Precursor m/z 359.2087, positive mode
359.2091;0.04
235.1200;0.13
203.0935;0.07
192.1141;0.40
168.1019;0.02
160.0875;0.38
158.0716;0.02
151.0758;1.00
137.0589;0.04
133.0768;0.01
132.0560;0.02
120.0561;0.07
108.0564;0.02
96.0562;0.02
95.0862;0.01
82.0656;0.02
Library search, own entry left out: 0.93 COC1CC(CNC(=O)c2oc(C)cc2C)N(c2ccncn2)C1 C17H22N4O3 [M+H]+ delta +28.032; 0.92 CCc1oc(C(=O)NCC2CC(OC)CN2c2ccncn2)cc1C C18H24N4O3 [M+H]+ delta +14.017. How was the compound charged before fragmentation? [M+H]+. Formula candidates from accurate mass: C19H26N4O3 (+2.6 ppm), C17H28F2N4S (+3.2 ppm), C12H23FN10O2 (+6.9 ppm); 43 CHNOPSFCl formulas within 10 ppm. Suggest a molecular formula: C19H26N4O3. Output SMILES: CCc1cc(C(=O)NCC2CC(OC)CN2c2ccncn2)oc1CC. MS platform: Bruker timsTOF Pro 2. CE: 40 eV. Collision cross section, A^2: 195.2.
